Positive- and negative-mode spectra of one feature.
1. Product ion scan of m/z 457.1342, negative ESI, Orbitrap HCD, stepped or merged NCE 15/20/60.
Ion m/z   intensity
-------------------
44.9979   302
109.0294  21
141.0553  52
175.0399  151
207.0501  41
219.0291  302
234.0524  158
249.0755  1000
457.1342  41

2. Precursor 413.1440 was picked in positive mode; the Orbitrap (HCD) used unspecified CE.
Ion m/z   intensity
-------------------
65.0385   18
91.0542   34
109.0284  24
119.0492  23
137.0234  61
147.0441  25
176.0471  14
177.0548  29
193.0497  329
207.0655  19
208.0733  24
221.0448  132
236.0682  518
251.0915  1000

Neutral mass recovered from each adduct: 412.1360 from 457.1342 as [M+HCOO]-; 412.1367 from 413.1440 as [M+H]+.
Q: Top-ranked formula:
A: C19H24O10
Q: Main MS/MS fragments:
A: from the [M+HCOO]- precursor, 249.0755 C13H13O5-; 234.0524 C12H10O5-; 44.9979 CHO2-
Q: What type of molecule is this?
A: Coumarins and derivatives / Coumarin glycosides
Q: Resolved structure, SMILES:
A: COc1cc(C)c2c(OC)c(C)c(=O)oc2c1OC1OC(CO)C(O)C(O)C1O
